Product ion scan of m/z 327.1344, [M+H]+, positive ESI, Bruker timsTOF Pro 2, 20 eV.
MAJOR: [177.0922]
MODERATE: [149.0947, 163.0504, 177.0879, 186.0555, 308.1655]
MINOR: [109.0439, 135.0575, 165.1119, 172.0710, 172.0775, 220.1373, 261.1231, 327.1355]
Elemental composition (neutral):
C18H18N2O4
Present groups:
methoxy, aniline nitrogen, benzene ring
Structure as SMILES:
COc1cc(CNc2ccc3oc(=O)[nH]c3c2)c2c(c1)CC(C)O2
